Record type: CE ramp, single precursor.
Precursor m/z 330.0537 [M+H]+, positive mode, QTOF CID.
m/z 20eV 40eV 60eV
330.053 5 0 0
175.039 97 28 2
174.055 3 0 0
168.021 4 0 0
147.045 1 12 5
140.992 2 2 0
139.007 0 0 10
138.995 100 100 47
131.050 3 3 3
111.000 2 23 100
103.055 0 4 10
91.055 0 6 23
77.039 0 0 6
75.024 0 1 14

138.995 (C7H4ClO+) is most intense at low collision energy but is overtaken by 111.000 (C6H4Cl+) at high collision energy.
Q: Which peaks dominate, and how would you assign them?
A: 175.039 C10H7O3+, 147.045 C9H7O2+, 138.995 C7H4ClO+, 111.000 C6H4Cl+, 91.055 C7H7+, 75.024 C6H3+
Q: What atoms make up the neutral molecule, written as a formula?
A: C17H12ClNO4
Q: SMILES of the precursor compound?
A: O=C(NCc1c(C(=O)O)oc2ccccc12)c1ccccc1Cl
